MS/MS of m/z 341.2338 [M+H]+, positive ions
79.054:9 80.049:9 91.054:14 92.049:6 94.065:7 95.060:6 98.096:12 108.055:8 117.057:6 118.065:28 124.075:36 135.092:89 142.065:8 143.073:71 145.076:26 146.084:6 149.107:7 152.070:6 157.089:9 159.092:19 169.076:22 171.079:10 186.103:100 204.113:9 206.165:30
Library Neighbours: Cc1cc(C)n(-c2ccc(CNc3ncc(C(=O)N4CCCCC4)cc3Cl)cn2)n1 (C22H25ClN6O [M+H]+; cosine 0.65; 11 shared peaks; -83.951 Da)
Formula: C20H28N4O
Fragments: 186.103 C11H12N3+, 143.073 C10H9N+, 135.092 C8H11N2+
Smiles: Cc1cc(C)n(-c2ccc(CNC3CCCC34CCOCC4)cn2)n1
Instrument: Orbitrap ID-X
Collision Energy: NCE 60%
